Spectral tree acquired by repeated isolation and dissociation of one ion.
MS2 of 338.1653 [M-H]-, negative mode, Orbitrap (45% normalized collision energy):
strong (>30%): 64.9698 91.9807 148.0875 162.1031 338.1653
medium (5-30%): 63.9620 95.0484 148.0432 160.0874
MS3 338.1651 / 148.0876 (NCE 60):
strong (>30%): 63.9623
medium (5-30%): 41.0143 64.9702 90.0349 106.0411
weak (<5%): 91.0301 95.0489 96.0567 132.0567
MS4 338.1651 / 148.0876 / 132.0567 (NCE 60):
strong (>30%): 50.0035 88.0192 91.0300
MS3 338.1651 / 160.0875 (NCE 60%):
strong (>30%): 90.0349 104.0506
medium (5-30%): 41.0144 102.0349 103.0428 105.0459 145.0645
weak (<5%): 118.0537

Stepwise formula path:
C15H24N5O2S-, minus C7H14N2O2S gives C8H10N3-, minus CH4 gives C7H6N3-
C15H24N5O2S-, minus C6H14N2O2S gives C9H10N3-
1. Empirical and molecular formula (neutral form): C15H25N5O2S
2. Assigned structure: Cc1nc(C2CN(S(=O)(=O)N3CCCCC3)CC2C2CC2)n[nH]1
